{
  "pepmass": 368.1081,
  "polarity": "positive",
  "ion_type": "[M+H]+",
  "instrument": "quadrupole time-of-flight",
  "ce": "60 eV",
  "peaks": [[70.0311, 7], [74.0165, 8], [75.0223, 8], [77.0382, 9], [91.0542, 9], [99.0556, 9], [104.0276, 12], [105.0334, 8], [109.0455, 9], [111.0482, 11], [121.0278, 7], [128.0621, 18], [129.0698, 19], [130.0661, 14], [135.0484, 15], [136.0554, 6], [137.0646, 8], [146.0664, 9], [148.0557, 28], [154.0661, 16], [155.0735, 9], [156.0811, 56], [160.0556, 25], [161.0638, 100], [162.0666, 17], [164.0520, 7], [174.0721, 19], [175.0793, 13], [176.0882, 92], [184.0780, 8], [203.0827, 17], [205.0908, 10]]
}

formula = C16H18FN3O4S
groups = amide, lactam, sulfonamide, benzene ring, piperazine
smiles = O=C1CN(S(=O)(=O)c2ccc(C(=O)N3CCC=C(F)C3)cc2)CCN1
name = 4-[4-(5-fluoro-1,2,3,6-tetrahydropyridine-1-carbonyl)benzenesulfonyl]piperazin-2-one
